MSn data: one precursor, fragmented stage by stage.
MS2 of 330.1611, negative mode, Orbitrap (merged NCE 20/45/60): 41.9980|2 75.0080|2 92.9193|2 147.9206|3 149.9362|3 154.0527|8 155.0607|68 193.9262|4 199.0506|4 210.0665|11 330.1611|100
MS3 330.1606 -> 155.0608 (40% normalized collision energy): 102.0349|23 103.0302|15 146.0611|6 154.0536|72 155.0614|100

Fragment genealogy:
C21H20N3O- -(C11H13NO)-> C10H7N2-
{"adduct": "[M-H]-", "formula": "C21H21N3O", "smiles": "CCCc1ccc(C(=O)NCc2cccnc2-c2ccncc2)cc1"}
